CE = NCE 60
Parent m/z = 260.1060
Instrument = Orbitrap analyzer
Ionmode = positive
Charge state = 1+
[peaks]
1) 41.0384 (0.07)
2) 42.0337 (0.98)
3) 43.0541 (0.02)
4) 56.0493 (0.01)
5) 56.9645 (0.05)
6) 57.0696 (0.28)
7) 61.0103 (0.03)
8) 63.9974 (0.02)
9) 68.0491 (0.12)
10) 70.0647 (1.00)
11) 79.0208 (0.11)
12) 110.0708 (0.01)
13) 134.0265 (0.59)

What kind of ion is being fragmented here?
[M+H]+
Which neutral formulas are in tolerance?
C8H19FNO5P (+0.9 ppm), C13H13F4N (+1.2 ppm), C10H17N3O3S (-1.3 ppm), C8H11F2N7O (-2.3 ppm), C10H15ClFN5 (-4.9 ppm); 12 CHNOPSFCl formulas within 5 ppm
So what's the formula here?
C10H17N3O3S
Substructures:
sulfonamide
Suggested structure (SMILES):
CC(C)(C)c1nc(CN2CCCS2(=O)=O)no1
